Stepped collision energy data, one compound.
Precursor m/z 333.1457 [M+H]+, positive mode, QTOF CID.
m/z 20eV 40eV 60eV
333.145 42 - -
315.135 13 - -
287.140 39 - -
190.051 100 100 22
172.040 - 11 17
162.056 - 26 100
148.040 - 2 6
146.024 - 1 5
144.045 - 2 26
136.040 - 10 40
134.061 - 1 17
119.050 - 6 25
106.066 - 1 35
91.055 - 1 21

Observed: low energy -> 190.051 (C10H8NO3+) base peak; high energy -> 162.056 (C9H8NO2+) base peak.
Formula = C17H20N2O5
Name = 3-methyl-1-(2-methyl-3-oxo-3,4-dihydro-2H-1,4-benzoxazine-8-carbonyl)piperidine-3-carboxylic acid
Smiles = O=C(O)C1(C)CCCN(C(=O)c2cccc3c2OC(C)C(=O)N3)C1
